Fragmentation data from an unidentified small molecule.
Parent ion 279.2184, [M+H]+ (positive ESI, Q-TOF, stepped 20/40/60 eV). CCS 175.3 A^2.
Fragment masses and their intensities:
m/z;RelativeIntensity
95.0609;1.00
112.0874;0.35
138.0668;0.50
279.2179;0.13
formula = C15H26N4O
smiles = Cn1ccnc1CNC(=O)NC1CCC(C)(C)CC1C
name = 3-[(1-methyl-1H-imidazol-2-yl)methyl]-1-(2,4,4-trimethylcyclohexyl)urea
